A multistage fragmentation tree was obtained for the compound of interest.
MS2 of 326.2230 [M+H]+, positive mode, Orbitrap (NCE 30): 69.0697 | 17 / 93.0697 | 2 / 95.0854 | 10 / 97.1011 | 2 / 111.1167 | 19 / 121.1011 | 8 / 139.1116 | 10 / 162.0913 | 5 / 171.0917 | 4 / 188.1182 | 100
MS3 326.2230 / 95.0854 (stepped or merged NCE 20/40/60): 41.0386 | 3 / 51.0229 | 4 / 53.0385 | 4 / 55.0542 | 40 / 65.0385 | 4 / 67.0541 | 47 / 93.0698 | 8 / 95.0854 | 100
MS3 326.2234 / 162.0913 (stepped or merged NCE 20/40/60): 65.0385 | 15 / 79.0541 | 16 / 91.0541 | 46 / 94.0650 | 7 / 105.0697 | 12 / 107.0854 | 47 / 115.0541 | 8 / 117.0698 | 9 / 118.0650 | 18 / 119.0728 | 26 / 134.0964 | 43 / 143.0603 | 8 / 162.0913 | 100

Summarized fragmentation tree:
C20H28N3O+, minus C13H17N3O gives C7H11+
C20H28N3O+, minus C10H16N2 gives C10H12NO+
Identify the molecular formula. C20H27N3O. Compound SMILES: CC1CCCCC1CC(=O)N1CCC(C#N)(c2ccccn2)CC1.
